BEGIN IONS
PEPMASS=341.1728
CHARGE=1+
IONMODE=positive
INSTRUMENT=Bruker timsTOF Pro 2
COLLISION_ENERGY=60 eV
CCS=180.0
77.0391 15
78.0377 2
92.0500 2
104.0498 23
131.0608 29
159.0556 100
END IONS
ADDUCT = [M+H]+
NEUTRAL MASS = 340.1648
FORMULA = C17H20N6O2
RDBE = 11
SMILES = COC1CN(C(=O)c2cnn3ccc(C)cc23)CC1c1cn(C)nn1
